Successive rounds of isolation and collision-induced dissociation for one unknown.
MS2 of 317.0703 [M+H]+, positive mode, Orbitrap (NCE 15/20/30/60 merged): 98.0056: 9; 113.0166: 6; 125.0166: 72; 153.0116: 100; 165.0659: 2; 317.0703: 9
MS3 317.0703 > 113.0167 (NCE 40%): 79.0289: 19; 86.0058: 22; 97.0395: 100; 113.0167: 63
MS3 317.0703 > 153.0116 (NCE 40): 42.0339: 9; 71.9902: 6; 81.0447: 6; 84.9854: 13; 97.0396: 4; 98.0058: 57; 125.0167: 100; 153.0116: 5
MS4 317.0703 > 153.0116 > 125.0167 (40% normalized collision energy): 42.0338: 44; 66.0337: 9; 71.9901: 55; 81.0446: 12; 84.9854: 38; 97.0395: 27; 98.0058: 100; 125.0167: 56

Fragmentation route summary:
C14H13N4O3S+ -(C10H8N2O3)-> C4H5N2S+
C14H13N4O3S+ -(C8H8N2O2)-> C6H5N2OS+ -(CO)-> C5H5N2S+
Formula: C14H12N4O3S
Structure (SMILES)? O=C(CSc1ncccn1)NN=Cc1ccc2c(c1)OCO2
